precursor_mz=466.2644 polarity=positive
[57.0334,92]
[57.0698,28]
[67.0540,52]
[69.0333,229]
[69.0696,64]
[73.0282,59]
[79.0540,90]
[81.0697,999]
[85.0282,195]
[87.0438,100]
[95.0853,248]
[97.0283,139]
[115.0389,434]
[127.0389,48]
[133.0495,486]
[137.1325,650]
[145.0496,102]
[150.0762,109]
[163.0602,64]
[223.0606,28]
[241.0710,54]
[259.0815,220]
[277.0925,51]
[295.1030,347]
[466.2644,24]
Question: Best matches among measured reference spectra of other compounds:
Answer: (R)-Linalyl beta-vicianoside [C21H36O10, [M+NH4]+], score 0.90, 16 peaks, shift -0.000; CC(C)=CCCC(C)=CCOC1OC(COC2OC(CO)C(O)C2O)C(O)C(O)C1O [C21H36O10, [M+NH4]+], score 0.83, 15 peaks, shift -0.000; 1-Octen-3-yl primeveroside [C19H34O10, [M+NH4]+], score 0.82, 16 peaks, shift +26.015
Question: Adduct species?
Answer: [M+NH4]+
Question: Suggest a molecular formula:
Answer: C21H36O10
Question: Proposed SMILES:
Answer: C(C=C(C)C)CC(C)=CCOC1OC(COC2OCC(O)(CO)C2O)C(O)C(O)C1O
Question: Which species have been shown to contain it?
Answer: Hypoxis obtusa, Hypoxis acuminata
Question: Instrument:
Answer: Orbitrap ID-X
Question: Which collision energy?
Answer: merged NCE 15/20/60
